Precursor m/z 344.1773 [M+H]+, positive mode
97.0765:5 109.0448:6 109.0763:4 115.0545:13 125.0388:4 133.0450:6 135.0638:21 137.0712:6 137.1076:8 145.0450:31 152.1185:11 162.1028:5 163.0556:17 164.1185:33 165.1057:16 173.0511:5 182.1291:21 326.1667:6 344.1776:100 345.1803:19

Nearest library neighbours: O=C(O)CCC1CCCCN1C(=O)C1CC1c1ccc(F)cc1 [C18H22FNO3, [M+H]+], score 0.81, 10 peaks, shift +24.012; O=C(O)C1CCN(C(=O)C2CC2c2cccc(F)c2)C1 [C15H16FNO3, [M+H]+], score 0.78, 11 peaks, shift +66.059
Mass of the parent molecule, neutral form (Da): 343.1696
What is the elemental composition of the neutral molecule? C19H22FN3O2
Structure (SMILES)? CCn1ccnc1C1OCCC1NC(=O)C1CC1c1ccc(F)cc1
Instrument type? Bruker timsTOF Pro 2
CE: 20/40/60 eV combined
CCS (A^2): 188.8
